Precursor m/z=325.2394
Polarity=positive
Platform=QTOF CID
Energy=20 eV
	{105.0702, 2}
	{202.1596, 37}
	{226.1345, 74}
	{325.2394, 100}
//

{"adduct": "[M+H]+", "neutral_mass": "324.2314", "candidate_formulas": "C17H29FN4O (-1.3 ppm), C20H28N4 (+2.2 ppm), C15H34FN2O2P (-6.4 ppm), C17H32N4S (-8.2 ppm); 14 CHNOPSFCl formulas within 10 ppm", "formula": "C20H28N4", "precursor_ion": "C20H29N4+", "fragments": "226.1345 C14H16N3+, 202.1596 C14H20N+", "smiles": "Cc1cc(C)nc(NCc2ccccc2CN2CCCCCC2)n1"}
